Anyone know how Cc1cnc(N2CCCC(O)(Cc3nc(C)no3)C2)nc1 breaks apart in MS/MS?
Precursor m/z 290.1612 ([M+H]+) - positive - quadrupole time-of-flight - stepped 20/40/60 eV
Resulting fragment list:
[
93.0453; 12
110.0721; 15
122.0714; 27
148.0881; 11
162.1033; 11
186.1037; 12
188.1193; 100
192.1142; 11
203.1301; 38
214.0986; 11
272.1513; 75
290.1614; 47
]
